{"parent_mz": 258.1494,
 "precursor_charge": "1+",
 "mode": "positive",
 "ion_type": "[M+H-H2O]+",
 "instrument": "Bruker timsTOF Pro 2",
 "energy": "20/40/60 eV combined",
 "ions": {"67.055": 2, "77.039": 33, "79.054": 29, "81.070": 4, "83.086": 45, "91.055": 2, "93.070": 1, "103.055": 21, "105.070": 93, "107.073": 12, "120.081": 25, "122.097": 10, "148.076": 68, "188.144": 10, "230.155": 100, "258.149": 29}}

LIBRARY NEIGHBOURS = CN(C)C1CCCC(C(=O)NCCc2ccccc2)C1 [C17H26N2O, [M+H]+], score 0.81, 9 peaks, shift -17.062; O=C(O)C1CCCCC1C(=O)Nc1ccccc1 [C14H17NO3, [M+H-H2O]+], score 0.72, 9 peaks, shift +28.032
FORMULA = C16H21NO3
DIAGNOSTIC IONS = 77.039 = phenyl
SMILES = Cc1cccc(NC(=O)CC2(C(=O)O)CCCC2)c1C
